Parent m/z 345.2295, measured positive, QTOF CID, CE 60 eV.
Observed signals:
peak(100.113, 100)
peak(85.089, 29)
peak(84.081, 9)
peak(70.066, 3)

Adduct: [M+H]+
Neutral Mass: 344.2212
Precursor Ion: C19H29N4O2+
Fragments: 100.113 C6H14N+, 85.089 C5H11N+, 84.081 C5H10N+, 70.066 C4H8N+
Diagnostic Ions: 84.081 = tetrahydropyridinium (piperidine type)
Formula: C19H28N4O2
Rdbe: 8
Groups: amide; tertiary amine; benzene ring; piperidine; imidazole
Smiles: CC(C)C(C(=O)N1CCC(n2c(=O)[nH]c3ccccc32)CC1)N(C)C
